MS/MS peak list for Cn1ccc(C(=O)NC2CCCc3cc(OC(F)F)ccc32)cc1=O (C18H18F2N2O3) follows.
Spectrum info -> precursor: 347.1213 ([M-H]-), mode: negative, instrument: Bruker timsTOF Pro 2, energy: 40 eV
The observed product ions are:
m/z 80.0511=38, 108.0463=100, 110.0629=2, 151.0511=70, 157.0470=73.
CCS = 187.3
